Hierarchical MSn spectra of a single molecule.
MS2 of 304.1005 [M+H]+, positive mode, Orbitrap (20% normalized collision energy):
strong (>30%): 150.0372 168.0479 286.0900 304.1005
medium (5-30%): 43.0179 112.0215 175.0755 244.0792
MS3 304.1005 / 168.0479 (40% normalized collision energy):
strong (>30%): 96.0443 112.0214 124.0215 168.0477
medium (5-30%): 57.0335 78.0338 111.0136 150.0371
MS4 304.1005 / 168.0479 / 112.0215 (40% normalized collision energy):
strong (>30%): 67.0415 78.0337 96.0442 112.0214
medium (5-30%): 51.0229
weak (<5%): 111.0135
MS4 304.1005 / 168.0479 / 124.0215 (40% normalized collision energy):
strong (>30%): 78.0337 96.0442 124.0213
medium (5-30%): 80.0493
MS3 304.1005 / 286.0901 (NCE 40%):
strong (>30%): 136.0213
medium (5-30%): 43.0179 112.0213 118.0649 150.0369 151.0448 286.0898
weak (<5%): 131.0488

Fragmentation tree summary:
C16H18NO3S+, minus C8H8O2 gives C8H10NOS+, minus C3H4O gives C5H6NS+
C16H18NO3S+, minus C8H8O2 gives C8H10NOS+, minus C2H4O gives C6H6NS+
C16H18NO3S+, minus H2O gives C16H16NO2S+
MolecularFormula:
C16H17NO3S
Structure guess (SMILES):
c1(SCC(O)COc2ccc(C(C)=O)cc2)ccccn1
